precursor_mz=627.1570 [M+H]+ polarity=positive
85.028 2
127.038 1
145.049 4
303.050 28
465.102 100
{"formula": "C27H30O17", "fragments": "465.102 C21H21O12+; 303.050 C15H11O7+; 145.049 C6H9O4+", "class": "Phenylpropanoids and polyketides / Flavonoids", "np_class": "Shikimates and Phenylpropanoids / Flavonoids", "smiles": "C1(O)C(CO)OC(Oc2c(O)cc(O)c3c(=O)c(OC4OC(CO)C(O)C(O)C4O)c(-c4ccc(O)cc4)oc23)C(O)C1O", "name": "Linocinamarin", "instrument": "Orbitrap ID-X", "collision_energy": "15% (normalized)"}
